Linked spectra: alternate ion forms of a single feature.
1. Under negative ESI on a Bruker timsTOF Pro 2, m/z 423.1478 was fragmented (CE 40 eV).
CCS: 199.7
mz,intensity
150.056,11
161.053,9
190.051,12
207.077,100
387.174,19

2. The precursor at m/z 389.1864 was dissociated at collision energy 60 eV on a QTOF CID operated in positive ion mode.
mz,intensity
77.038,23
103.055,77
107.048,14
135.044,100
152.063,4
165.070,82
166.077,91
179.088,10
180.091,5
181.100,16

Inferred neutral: 388.1784 from 423.1478 as [M+Cl]-; 388.1791 from 389.1864 as [M+H]+
Q: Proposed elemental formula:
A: C24H24N2O3
Q: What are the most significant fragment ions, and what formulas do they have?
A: from the [M+H]+ precursor, 181.100 C14H13+; 135.044 C8H7O2+; 107.048 C7H7O+; 103.055 C8H7+; 77.038 C6H5+
Q: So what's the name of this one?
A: N-(1,2-diphenylethyl)-2-[(3-methoxyphenyl)formamido]acetamide
Q: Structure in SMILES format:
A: c1ccc(C(Cc2ccccc2)NC(=O)CNC(=O)c2cccc(OC)c2)cc1
